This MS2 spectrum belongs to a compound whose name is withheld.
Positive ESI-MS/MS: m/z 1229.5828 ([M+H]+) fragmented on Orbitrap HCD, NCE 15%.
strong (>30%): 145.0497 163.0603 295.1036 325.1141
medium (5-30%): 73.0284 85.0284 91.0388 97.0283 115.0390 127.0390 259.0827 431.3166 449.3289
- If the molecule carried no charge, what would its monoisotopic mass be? 1228.5724
- Deduce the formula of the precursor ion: C56H93O29+
- Annotate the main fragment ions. 295.1036 C11H19O9+, 163.0603 C6H11O5+, 145.0497 C6H9O4+
- The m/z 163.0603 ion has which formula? C6H11O5+
- Which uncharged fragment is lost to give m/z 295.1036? C45H74O20
- What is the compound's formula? C56H92O29
- What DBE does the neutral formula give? 11
- Compound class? Steroids and steroid derivatives / Steroidal glycosides
- Biosynthetic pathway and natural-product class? Terpenoids > Steroids
- Structural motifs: alcohol, glycoside, steroid-type tetracycle
- Chemical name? Digitonin
- Annotated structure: CC1CCC2(OC1)OC1C(O)C3C4CCC5CC(OC6OC(CO)C(OC7OC(CO)C(O)C(OC8OCC(O)C(O)C8O)C7OC7OC(CO)C(O)C(OC8OC(CO)C(O)C(O)C8O)C7O)C(O)C6O)C(O)CC5(C)C4CCC3(C)C1C2C
- Typical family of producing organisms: Plantaginaceae
